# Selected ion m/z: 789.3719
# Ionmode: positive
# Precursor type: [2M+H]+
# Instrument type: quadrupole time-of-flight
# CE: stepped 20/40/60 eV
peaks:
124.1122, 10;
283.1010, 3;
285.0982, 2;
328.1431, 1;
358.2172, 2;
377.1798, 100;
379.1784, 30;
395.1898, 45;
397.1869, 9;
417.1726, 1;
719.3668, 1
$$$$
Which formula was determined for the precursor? C42H57Cl2F2N4O4+
Assigned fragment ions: 395.1898 C21H29ClFN2O2+, 283.1010 C14H17ClFN2O+, 124.1122 C8H14N+
Peak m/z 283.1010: C14H17ClFN2O+
Formula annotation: C21H28ClFN2O2
Equivalents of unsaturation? 8
Moieties: alcohol, urea, benzene ring, piperidine, aryl fluoride, aryl chloride
Predicted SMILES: c1(C2(CNC(=O)N3CCC(O)(C4CC4)CC3)CCCC2)cccc(Cl)c1F
